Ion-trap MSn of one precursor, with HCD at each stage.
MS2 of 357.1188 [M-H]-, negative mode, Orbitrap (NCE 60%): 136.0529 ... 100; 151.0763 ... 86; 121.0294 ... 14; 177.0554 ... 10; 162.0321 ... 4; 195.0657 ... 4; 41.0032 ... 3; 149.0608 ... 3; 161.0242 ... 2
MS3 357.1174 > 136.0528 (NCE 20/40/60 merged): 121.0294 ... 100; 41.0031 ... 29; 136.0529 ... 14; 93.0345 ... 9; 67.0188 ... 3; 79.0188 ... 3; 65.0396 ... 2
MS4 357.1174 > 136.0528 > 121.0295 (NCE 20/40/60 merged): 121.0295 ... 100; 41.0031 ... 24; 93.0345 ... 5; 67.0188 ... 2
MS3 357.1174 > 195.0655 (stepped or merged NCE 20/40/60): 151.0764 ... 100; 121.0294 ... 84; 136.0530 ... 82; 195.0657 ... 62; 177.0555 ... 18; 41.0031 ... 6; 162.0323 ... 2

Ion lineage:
C16H21O9- -(C8H13O7)-> C8H8O2- -(CH3)-> C7H5O2-
C16H21O9- -(C6H10O5)-> C10H11O4-
FORMULA: C16H22O9
SMILES: O(C)c1ccc(CCC(=O)O)c(OC2OC(CO)C(O)C(O)C2O)c1
